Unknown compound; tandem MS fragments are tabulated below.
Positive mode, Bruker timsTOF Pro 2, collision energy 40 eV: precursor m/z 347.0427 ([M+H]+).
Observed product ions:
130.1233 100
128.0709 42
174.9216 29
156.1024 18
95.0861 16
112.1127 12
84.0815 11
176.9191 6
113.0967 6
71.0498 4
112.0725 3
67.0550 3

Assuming [M+H]+, subtracting the adduct gives 347.0427 - 1.0073 = 346.0354 Da for the neutral.
The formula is C13H19BrN2O2S (+1.0 ppm, RDBE 5).
Assigned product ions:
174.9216 C5H4BrS+, loss of C8H16N2O2
156.1024 C8H14NO2+, loss of C5H6BrNS
130.1233 C7H16NO+, loss of C6H4BrNOS
128.0709 C6H10NO2+, loss of C7H10BrNS
112.1127 C7H14N+, loss of C6H6BrNO2S
95.0861 C7H11+, loss of C6H9BrN2O2S
84.0815 C5H10N+, loss of C8H10BrNO2S; tetrahydropyridinium (piperidine type)
Fragments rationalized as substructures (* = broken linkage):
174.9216 *Cc1sccc1Br
156.1024 *C(=O)N1CCCCC1CCO
130.1233 *N1CCCCC1CCO
112.1127 *CCC1CCCCN1*
Formula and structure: C13H19BrN2O2S; O=C(NCc1sccc1Br)N1CCCCC1CCO
